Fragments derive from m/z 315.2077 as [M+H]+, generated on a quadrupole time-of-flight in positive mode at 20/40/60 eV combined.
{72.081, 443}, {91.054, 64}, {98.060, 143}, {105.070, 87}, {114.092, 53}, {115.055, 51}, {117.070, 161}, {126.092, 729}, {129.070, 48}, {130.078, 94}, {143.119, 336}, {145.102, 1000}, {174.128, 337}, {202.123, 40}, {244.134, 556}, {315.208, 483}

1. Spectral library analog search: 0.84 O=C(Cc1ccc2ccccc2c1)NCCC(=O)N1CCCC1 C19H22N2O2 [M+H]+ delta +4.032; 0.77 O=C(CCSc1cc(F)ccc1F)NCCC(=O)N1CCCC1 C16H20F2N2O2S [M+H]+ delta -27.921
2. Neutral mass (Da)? 314.1994
3. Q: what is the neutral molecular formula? C19H26N2O2
4. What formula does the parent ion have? C19H27N2O2+
5. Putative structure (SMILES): O=C(Cc1ccc2c(c1)CCCC2)NCCC(=O)N1CCCC1
6. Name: N-[3-oxo-3-(pyrrolidin-1-yl)propyl]-2-(5,6,7,8-tetrahydronaphthalen-2-yl)acetamide
